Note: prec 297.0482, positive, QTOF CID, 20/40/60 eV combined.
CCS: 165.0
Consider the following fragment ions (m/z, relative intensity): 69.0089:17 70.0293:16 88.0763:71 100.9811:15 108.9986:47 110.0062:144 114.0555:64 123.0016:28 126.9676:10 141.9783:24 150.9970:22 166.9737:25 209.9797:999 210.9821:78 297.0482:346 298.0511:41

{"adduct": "[M+H]+", "candidate_formulas": "C10H12Cl2F2N4 (+0.7 ppm), C11H12N4O2S2 (+2.6 ppm), C8H16ClF2O5P (+5.8 ppm), C13H10F2N2O2S (-7.4 ppm), C7H9F5N2O5 (-7.6 ppm); 70 CHNOPSFCl formulas within 10 ppm", "formula": "C11H12N4O2S2", "neutral_losses": "C4H9NO (morpholine) to 209.9797", "smiles": "O=C(Nc1nnc(-c2ccsc2)s1)N1CCOCC1"}
